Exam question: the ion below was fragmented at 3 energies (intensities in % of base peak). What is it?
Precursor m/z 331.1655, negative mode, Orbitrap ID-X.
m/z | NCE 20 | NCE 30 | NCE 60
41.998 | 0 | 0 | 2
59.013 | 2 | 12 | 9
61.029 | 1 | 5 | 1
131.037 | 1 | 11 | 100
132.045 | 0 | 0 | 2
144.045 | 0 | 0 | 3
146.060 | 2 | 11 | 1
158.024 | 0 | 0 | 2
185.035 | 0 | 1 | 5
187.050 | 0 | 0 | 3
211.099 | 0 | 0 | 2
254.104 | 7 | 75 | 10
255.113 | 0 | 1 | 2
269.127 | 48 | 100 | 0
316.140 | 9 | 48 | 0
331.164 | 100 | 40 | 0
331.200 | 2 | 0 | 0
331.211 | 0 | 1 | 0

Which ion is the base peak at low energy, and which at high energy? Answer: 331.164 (C18H23N2O4-) and 131.037 (C8H5NO-), respectively.
adduct: [M-H]-
fragments: 316.140 C17H20N2O4-, 269.127 C16H17N2O2-, 254.104 C15H14N2O2-, 146.060 C9H8NO-, 131.037 C8H5NO-, 59.013 C2H3O2-
formula: C18H24N2O4
smiles: COc1ccc2cc(C(=O)NCC3(OCCO)CCCC3)[nH]c2c1
